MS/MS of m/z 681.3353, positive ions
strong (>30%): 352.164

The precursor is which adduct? [2M+Na]+
From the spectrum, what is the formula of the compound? C18H23N3O3
Rings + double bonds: 9
Canonical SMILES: Cc1c(C(=O)NCC(C(=O)O)c2ccccc2)cnn1C(C)(C)C
What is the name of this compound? 3-[(1-tert-butyl-5-methyl-1H-pyrazol-4-yl)formamido]-2-phenylpropanoic acid
MS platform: Bruker timsTOF Pro 2
CE: stepped 20/40/60 eV
CCS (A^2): 294.1
